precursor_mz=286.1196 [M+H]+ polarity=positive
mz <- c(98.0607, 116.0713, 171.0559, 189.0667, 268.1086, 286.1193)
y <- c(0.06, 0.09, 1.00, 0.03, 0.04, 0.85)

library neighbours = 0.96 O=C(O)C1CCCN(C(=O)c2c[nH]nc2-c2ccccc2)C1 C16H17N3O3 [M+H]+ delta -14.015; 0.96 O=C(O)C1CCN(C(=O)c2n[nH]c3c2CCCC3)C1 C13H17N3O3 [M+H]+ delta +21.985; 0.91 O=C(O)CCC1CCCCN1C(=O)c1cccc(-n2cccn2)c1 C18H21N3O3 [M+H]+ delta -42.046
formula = C15H15N3O3
neutral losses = H2O (water) to 268.1086
rdbe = 10
groups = carboxylic acid, amide, benzene ring, pyrrolidine, pyrazole
smiles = O=C(O)C1CCN(C(=O)c2cc(-c3ccccc3)[nH]n2)C1
name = 1-(5-phenyl-1H-pyrazole-3-carbonyl)pyrrolidine-3-carboxylic acid
instrument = Bruker timsTOF Pro 2
collision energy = 20 eV
